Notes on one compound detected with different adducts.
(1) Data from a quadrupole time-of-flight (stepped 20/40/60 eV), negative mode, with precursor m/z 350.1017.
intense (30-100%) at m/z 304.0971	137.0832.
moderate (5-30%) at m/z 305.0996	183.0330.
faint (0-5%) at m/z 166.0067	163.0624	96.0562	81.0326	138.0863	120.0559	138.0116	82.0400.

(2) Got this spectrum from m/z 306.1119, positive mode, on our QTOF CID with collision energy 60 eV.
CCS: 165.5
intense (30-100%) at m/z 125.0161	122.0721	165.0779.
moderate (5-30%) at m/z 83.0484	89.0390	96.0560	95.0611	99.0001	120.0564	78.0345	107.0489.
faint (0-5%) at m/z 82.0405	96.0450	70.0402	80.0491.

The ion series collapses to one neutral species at 305.1035 from 350.1017 as [M+HCOO]-; 305.1046 from 306.1119 as [M+H]+.
- Top-ranked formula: C14H16ClN5O
- Peak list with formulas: from the [M+H]+ precursor, 165.0779 C7H9N4O+; 125.0161 C7H6Cl+; 122.0721 C6H8N3+; 89.0390 C7H5+; 83.0484 C5H7O+
- SMILES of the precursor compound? C(NC(=O)NC1CCc2ncnn2C1)c1cccc(Cl)c1
